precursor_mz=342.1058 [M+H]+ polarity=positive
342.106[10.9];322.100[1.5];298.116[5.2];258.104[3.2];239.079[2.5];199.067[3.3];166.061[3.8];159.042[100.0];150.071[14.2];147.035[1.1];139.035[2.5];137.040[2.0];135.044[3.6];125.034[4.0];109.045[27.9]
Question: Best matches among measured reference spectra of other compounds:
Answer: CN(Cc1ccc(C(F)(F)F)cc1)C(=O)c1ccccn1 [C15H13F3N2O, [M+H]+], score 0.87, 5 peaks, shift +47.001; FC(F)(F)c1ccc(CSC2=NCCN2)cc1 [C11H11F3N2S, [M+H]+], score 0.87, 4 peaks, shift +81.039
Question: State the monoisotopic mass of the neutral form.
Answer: 341.0987
Question: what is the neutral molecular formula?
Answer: C15H14F3N3O3
Question: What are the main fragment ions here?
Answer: 298.116 C14H15F3N3O+; 159.042 C8H6F3+; 150.071 C9H9FN+; 125.034 C5H5N2O2+; 109.045 C7H6F+
Question: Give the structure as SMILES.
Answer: CN(Cc1ccccc1C(F)(F)F)C(=O)Cn1cc(C(=O)O)cn1
Question: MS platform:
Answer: Orbitrap ID-X
Question: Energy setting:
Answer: merged NCE 20/30/60
